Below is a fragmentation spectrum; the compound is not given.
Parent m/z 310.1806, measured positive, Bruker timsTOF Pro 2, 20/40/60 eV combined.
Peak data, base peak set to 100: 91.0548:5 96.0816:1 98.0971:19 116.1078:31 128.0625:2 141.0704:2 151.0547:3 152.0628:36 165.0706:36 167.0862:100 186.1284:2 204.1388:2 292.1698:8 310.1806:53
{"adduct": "[M+H]+", "formula": "C20H23NO2", "name": "1-(4-hydroxyazepan-1-yl)-2,2-diphenylethan-1-one", "smiles": "O=C(C(c1ccccc1)c1ccccc1)N1CCCC(O)CC1"}
